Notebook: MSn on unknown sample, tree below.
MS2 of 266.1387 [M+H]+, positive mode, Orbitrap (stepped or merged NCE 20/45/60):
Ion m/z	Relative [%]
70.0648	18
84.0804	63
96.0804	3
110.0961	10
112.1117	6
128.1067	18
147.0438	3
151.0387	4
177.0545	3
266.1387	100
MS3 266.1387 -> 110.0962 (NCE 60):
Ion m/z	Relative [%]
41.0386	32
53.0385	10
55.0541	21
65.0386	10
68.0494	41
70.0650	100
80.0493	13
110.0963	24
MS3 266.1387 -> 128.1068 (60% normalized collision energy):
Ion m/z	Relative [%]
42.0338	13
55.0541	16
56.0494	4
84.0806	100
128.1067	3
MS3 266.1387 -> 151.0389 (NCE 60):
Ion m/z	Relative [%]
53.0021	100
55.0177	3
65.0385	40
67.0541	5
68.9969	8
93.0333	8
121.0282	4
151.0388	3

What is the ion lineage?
C14H20NO4+ -(C7H8O4)-> C7H12N+
C14H20NO4+ -(C7H6O3)-> C7H14NO+
C14H20NO4+ -(C6H13NO)-> C8H7O3+
Question: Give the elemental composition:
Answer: C14H19NO4
Question: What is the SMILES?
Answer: OC(COc1ccc2c(c1)OCO2)CN1CCCC1
